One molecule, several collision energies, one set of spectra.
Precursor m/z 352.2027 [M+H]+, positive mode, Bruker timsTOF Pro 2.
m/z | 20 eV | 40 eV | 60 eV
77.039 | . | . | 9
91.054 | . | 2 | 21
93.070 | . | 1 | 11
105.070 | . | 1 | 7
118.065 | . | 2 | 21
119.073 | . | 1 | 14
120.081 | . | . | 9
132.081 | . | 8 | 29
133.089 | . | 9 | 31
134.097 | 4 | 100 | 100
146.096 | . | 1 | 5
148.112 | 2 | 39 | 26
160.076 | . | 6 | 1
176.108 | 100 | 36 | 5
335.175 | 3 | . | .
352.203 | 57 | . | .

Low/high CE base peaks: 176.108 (C11H14NO+) / 134.097 (C9H12N+).
Assign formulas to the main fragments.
176.108 C11H14NO+, 148.112 C10H14N+, 134.097 C9H12N+, 133.089 C9H11N+, 132.081 C9H10N+, 119.073 C8H9N+, 118.065 C8H8N+, 93.070 C7H9+
Composition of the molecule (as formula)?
C21H25N3O2
Candidate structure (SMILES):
CN(C)c1cccc(CCC(=O)N2CC(C(N)=O)Cc3ccccc32)c1
